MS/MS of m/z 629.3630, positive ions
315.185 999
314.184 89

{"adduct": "[2M+H]+", "formula": "C14H26N4O2S", "instrument": "Bruker timsTOF Pro 2", "collision_energy": "20 eV", "ccs": "255.3"}
